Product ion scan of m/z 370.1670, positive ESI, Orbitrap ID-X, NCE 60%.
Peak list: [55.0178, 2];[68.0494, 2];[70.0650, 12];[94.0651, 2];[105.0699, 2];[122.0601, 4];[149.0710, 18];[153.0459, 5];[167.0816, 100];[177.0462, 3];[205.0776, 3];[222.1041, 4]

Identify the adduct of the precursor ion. [M+H]+. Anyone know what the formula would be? C19H20FN5O2. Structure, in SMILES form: O=C(c1n[nH]c2c1CCCC2)N1CCC(Nc2nc3c(F)cccc3o2)C1.
